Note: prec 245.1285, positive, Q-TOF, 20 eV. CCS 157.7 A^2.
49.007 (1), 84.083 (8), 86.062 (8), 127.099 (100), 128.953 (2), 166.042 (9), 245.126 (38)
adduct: [M+H-H2O]+
neutral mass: 262.1317
formula: C14H18N2O3
smiles: CC(Oc1cccc(C#N)c1)C(=O)N(C)C(C)CO
